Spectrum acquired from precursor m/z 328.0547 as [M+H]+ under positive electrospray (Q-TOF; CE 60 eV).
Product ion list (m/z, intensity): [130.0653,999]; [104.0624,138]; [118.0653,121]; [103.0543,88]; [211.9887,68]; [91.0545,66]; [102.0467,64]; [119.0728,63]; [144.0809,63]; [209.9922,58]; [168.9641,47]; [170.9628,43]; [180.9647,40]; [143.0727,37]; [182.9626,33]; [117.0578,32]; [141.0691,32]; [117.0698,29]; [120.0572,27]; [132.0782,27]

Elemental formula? C14H18BrNO3
SMILES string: CCC(C(=O)O)N1CCOC(c2ccccc2Br)C1
Any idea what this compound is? 2-[2-(2-bromophenyl)morpholin-4-yl]butanoic acid
